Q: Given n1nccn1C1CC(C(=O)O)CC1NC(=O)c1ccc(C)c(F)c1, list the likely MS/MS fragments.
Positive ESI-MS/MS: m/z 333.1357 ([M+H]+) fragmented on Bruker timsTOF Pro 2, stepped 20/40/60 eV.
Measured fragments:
dominant | 109.045, 137.040
intermediate | 83.030, 218.098, 305.130, 333.136
minor | 82.066
